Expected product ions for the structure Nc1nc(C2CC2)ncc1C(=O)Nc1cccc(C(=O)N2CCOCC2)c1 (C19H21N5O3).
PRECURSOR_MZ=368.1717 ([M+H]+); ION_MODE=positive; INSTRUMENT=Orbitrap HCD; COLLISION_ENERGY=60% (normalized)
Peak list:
above 30% of base peak at m/z 162.0662 [C8H8N3O+]	134.0712 [C7H8N3+].
5-30% at m/z 214.0617	133.0634 [C7H7N3+]	120.0442 [C7H6NO+]	107.0601 [C6H7N2+]	95.0237	83.0601	68.0492 [C4H6N+]	68.0128 [C3H2NO+].
below 5% at m/z 135.0552 [C7H7N2O+]	117.0445 [C7H5N2+]	110.0599	106.0397 [C5H4N3+]	92.0493 [C6H6N+]	80.0492 [C5H6N+].
